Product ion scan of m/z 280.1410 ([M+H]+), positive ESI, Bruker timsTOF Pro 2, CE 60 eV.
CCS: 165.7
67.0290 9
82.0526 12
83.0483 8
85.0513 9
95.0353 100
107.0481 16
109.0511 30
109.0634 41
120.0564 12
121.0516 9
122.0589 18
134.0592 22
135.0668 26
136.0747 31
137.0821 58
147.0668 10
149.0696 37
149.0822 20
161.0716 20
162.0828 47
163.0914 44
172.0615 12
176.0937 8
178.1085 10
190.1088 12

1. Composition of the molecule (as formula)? C12H17N5O3
2. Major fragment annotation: 190.1088 C9H12N5+, 178.1085 C8H12N5+, 176.0937 C8H10N5+, 172.0615 C8H6N5+, 149.0822 C7H9N4+, 147.0668 C7H7N4+, 135.0668 C6H7N4+, 121.0516 C5H5N4+
3. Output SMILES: CCCc1cc(NCC(C)(O)C(=O)O)n2ncnc2n1
